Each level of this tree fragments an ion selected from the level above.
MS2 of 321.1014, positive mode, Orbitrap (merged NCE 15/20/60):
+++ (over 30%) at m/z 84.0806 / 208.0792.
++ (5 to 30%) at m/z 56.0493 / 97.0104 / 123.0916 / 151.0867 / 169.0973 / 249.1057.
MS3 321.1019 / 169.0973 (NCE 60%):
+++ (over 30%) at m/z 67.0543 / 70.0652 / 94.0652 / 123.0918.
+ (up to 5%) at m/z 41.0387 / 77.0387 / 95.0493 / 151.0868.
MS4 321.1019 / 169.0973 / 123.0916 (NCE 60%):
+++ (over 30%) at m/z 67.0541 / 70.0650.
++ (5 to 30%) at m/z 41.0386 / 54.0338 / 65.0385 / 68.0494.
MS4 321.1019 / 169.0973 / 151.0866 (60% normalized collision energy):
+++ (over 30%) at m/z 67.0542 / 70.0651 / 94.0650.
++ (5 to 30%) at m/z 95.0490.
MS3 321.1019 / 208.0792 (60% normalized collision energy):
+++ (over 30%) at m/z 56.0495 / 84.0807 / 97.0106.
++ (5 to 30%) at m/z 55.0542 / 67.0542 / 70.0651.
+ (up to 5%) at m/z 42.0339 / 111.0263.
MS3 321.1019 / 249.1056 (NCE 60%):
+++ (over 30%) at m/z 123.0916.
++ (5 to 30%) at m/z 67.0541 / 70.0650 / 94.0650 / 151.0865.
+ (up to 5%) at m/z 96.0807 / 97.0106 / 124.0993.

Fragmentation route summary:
C14H17N4O3S+, minus C3H3N3O2 gives C11H14NOS+
Which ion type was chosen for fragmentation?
[M+H]+
What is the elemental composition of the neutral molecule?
C14H16N4O3S
Proposed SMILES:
O=C(O)c1cn(C2CCCN(C(=O)Cc3ccsc3)C2)nn1
